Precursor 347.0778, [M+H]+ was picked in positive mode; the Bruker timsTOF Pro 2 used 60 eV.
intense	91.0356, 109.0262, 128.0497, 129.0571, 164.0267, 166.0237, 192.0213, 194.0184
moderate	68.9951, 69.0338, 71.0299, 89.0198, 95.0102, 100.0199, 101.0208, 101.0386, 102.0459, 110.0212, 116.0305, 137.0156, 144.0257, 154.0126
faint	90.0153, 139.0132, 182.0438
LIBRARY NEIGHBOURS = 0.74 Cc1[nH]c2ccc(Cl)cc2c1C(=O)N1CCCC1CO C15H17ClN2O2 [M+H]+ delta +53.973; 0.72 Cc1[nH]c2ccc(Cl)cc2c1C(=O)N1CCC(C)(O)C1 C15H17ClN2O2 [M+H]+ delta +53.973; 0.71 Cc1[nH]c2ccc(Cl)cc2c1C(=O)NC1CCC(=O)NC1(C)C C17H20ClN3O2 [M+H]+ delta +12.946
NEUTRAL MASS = 346.0696
FORMULA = C15H14ClF3N2O2
FRAGMENTS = 192.0213 C10H7ClNO+, 164.0267 C9H7ClN+, 128.0497 C9H6N+
SMILES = c1cc2[nH]c(C)c(C(=O)N3CCC(O)(C(F)(F)F)C3)c2cc1Cl
